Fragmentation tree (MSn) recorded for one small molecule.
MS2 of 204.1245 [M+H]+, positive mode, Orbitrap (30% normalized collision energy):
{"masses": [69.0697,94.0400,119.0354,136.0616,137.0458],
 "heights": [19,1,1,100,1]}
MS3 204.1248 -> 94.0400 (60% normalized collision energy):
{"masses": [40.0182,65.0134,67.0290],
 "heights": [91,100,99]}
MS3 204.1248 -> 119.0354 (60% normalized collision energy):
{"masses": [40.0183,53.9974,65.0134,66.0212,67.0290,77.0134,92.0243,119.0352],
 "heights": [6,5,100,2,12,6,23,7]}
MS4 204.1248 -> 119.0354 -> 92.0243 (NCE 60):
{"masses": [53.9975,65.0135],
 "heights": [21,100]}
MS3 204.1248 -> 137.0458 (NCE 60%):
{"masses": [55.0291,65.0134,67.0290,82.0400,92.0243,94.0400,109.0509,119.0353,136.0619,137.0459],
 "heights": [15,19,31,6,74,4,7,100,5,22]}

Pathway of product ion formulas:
C10H14N5+ -(C5H11N)-> C5H3N4+ -(CHN)-> C4H2N3+
{"formula": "C10H13N5", "np_class": "Alkaloids > Pseudoalkaloids > Purine alkaloids", "smiles": "CC(C)=CCn1cnc(N)c2ncnc1-2", "name": "Triacanthine"}
